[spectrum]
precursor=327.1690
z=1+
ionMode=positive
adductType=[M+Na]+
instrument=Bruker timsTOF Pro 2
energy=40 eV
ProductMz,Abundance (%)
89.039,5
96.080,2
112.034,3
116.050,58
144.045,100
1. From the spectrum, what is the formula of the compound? C17H24N2O3
2. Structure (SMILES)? COCCN1CCCN(C(=O)C(C)c2ccccc2)CC1=O
